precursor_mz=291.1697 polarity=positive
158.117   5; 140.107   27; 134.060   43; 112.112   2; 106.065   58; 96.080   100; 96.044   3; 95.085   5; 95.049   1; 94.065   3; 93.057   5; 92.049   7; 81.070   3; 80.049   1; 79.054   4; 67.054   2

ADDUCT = [M+H]+
CANDIDATE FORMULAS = C14H24F2N2S (-1.4 ppm), C10H23N6O2P (+1.4 ppm), C16H22N2O3 (-2.1 ppm), C11H22F4N2O2 (+2.4 ppm), C16H25ClF2 (+3.9 ppm); 8 CHNOPSFCl formulas within 5 ppm
FORMULA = C16H22N2O3
SMILES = O=C(O)CCC1CCCN(C(=O)CCc2cccnc2)C1
INSTRUMENT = Orbitrap ID-X
COLLISION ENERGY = NCE 60
